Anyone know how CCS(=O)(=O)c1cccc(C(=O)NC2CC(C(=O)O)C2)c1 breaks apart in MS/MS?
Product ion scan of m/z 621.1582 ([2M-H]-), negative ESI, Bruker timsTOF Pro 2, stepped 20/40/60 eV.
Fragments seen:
**high** 310.075
**mid** 93.001 266.084 169.033
CCS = 240.4
